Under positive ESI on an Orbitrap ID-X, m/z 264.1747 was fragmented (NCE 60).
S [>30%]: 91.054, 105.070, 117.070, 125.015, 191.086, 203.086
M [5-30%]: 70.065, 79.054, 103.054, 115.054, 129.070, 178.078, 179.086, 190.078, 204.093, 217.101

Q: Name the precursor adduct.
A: [M+H]+
Q: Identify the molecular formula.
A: C19H21N
Q: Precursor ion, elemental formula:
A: C19H22N+
Q: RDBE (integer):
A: 10
Q: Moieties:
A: secondary amine, benzene ring
Q: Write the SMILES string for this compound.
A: c1cccc2c1C(=CCCNC)c1ccccc1CC2
Q: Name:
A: nortriptyline
